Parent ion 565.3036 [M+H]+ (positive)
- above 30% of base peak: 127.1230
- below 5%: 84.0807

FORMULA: C32H36N8O2
GROUPS: amide, tertiary amine, benzene ring, pyridine, piperazine, imidazole, pyrazole
SMILES: Cc1cccc(Cn2nc(C3CC3)c3c(NC(=O)c4cnc5cc(OCCN6CCN(C)CC6)ccn45)cccc32)n1
INSTRUMENT: Orbitrap ID-X
COLLISION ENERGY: NCE 30%
